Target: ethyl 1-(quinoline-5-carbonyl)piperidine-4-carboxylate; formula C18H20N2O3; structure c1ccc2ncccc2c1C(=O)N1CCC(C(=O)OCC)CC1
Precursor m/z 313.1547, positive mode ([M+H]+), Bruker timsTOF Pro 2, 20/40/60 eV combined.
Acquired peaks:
**abundant (over 30%)** 130.0654 [C9H8N+], 158.0605 [C10H8NO+], 313.1557 [C18H21N2O3+]
**less abundant (5 to 30%)** 103.0547, 129.0576 [C9H7N+]
**low abundance (up to 5%)** 77.0392 [C6H5+], 128.0501 [C9H6N+]
Collision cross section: 179.8
